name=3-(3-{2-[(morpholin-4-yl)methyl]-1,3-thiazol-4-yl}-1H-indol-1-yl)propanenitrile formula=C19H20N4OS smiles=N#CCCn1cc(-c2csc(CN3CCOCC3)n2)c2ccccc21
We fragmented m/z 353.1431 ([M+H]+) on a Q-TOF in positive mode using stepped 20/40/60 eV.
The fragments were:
m/z:
353.1436 268.0728 266.0753 239.0640 233.0948 228.0526 226.0560 225.0484 213.0479 212.0401 198.0349 193.0760 192.0686 188.0343 186.0377 185.0298 154.0658 100.0761 70.0657
Relative:
42 7 100 4 3 3 41 24 6 2 2 3 2 3 50 2 9 53 4
ann:
[C19H21N4OS+] - [C15H12N3S+] [C14H11N2S+] - - [C13H10N2S+] [C13H9N2S+] [C12H9N2S+] [C12H8N2S+] - - - - - - [C11H8N+] [C5H10NO+] [C4H8N+]
CCS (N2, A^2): 182.8
